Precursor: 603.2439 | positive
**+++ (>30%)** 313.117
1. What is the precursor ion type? [2M+Na]+
2. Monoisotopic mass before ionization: 290.1267
3. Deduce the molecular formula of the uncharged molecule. C15H18N2O4
4. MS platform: Bruker timsTOF Pro 2
5. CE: stepped 20/40/60 eV
6. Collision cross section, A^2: 240.3
